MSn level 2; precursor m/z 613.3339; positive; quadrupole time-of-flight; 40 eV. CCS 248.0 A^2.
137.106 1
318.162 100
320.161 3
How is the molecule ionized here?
[2M+Na]+
What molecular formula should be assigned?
C15H25N3OS
Annotated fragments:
318.162 C15H25N3NaOS+
SMILES:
CN(C)C1CCN(C(=O)NCC(C)(C)c2cccs2)C1
